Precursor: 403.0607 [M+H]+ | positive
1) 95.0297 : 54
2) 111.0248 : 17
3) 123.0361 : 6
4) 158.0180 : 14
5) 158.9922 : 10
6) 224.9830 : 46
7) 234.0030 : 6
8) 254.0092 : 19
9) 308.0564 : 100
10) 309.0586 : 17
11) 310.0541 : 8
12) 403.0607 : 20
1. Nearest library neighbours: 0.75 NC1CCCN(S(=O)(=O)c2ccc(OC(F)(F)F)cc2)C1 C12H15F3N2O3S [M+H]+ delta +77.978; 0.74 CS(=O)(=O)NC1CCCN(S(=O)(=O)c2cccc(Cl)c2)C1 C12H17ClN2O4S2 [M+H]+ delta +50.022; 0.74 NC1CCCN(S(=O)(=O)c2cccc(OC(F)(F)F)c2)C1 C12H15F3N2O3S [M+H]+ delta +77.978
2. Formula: C13H17F3N2O5S2
3. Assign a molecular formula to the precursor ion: C13H18F3N2O5S2+
4. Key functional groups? sulfonamide; benzene ring; piperidine; trifluoromethyl
5. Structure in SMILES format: c1cccc(S(=O)(=O)N2CCCC(NS(C)(=O)=O)C2)c1OC(F)(F)F
6. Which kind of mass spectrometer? Bruker timsTOF Pro 2
7. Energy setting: 20/40/60 eV combined
8. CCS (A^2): 170.7
